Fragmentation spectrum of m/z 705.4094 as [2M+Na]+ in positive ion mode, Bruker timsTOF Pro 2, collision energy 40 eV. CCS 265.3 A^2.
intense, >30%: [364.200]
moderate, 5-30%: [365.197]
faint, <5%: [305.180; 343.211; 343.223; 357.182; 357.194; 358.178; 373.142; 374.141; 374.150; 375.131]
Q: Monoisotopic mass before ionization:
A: 341.2103
Q: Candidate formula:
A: C20H27N3O2
Q: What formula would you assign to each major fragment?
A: 364.200 C20H27N3NaO2+
